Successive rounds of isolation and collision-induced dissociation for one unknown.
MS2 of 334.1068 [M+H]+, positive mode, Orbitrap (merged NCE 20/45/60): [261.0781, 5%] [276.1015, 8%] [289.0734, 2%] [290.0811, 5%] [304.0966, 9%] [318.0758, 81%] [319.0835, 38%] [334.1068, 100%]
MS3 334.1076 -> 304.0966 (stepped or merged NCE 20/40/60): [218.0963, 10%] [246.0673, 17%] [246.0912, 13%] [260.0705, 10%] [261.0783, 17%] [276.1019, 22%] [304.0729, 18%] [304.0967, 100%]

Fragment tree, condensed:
C20H16NO4+ -(CH2O)-> C19H14NO3+
Formula: C20H15NO4
Class: Alkaloids and derivatives > Benzophenanthridine alkaloids
Np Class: Alkaloids; Tyrosine alkaloids; Isoquinoline alkaloids
Smiles: CN1Cc2c(ccc3c2OCO3)-c2ccc3cc4c(cc3c21)OCO4
Name: Dihydrosanguinarine
Reported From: Chelidonium majus, Papaver somniferum, among others
